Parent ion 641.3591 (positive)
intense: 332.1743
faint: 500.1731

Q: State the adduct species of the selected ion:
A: [2M+Na]+
Q: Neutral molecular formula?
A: C16H24FN3O2
Q: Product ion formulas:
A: 332.1743 C16H24FN3NaO2+
Q: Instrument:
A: Bruker timsTOF Pro 2
Q: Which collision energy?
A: 20 eV
Q: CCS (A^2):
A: 236.4
